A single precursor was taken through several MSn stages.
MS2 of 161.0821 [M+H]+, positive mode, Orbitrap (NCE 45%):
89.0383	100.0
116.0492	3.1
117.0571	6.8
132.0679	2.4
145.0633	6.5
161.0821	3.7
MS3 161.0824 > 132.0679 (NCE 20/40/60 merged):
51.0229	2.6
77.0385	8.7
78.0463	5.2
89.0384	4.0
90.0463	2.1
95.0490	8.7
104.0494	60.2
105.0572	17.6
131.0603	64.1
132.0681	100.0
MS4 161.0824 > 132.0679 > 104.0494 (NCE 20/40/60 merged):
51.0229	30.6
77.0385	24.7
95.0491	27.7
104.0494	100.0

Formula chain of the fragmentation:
C8H9N4+ -(HN2)-> C8H8N2+ -(CH2N)-> C7H6N+
Elemental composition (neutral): C8H8N4
Give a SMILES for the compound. c12ccccc1c(NN)nnc2
Identity: hydralazine
Family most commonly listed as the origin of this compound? Asteraceae
